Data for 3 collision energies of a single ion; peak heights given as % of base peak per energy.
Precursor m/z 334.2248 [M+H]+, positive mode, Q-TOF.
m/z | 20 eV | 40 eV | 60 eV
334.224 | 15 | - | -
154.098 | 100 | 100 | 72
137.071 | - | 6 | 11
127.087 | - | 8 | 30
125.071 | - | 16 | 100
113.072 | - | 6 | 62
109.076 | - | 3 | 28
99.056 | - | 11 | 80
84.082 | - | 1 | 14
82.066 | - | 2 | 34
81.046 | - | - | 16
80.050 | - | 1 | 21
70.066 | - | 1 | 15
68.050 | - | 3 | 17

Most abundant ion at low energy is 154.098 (C7H12N3O+); at high energy it is 125.071 (C6H9N2O+).
Which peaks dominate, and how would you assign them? 154.098 C7H12N3O+, 137.071 C7H9N2O+, 127.087 C6H11N2O+, 125.071 C6H9N2O+, 113.072 C5H9N2O+, 109.076 C6H9N2+, 99.056 C4H7N2O+, 84.082 C5H10N+. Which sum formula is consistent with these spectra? C17H27N5O2. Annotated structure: N1(CC2CCCOC2c2cnn(CC)c2)CC(N2CCNC2=O)C1.
